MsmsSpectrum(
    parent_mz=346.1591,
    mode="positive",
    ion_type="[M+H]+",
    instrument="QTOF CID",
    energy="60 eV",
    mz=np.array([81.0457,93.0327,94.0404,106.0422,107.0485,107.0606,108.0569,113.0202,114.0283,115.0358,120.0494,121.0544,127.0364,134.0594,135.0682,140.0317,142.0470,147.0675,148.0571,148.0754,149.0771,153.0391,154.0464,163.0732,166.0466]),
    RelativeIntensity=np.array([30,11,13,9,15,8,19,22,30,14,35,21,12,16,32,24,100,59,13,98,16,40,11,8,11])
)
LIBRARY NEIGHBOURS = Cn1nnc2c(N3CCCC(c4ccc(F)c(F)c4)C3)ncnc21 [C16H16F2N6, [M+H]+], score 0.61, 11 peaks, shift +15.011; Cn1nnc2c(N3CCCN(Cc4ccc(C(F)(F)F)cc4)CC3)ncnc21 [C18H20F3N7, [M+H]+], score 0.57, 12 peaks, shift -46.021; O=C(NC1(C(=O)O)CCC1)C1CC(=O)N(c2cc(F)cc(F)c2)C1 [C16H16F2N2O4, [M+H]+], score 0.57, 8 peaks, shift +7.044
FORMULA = C16H17F2N7
GROUPS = aniline nitrogen; benzene ring; pyrimidine; aryl fluoride
SMILES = Cn1nnc2c(N3CCCN(c4ccc(F)c(F)c4)CC3)ncnc21
NAME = 1-(3,4-difluorophenyl)-4-{3-methyl-3H-[1,2,3]triazolo[4,5-d]pyrimidin-7-yl}-1,4-diazepane
